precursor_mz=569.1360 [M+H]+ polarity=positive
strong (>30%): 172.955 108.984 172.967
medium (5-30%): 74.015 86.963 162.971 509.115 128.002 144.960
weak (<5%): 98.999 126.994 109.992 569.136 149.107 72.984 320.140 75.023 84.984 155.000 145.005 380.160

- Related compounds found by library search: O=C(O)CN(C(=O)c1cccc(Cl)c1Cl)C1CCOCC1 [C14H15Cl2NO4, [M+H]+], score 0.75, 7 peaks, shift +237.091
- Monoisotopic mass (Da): 568.1280
- What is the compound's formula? C28H26Cl2N4O5
- What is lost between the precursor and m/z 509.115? C2H4O2
- What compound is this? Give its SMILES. COC(=O)C(Cc1ccc(-n2c(=O)c3cc(N(C)C)ccc3n(C)c2=O)cc1)NC(=O)c1c(Cl)cccc1Cl
- Name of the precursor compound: Carotegrast methyl
- Instrument: Orbitrap ID-X, MSn scans merged into one pseudo-MS2
- Energy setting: merged NCE 20/30/40/60
